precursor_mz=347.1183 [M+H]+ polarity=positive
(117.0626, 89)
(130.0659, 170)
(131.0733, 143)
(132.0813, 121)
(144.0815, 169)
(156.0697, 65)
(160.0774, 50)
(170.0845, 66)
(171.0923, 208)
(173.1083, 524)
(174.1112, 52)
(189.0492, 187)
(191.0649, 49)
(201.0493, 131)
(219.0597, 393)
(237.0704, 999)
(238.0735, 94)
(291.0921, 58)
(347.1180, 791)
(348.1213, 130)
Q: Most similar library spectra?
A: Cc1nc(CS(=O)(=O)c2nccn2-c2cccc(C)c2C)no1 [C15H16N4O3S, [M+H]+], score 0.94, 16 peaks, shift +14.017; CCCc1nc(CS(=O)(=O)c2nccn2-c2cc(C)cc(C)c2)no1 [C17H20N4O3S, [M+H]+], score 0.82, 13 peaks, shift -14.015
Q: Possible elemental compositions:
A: C16H18N4O3S (+3.1 ppm), C14H20FN2O5P (+4.7 ppm), C11H25Cl2N4O2P (+5.2 ppm), C13H16F2N4O5 (+6.2 ppm); 89 CHNOPSFCl formulas within 10 ppm
Q: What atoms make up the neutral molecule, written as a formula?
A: C16H18N4O3S
Q: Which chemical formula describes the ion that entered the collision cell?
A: C16H19N4O3S+
Q: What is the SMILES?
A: CCc1nc(CS(=O)(=O)c2nccn2-c2ccc(C)cc2C)no1
Q: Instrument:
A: Bruker timsTOF Pro 2
Q: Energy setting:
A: stepped 20/40/60 eV
Q: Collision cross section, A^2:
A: 177.0
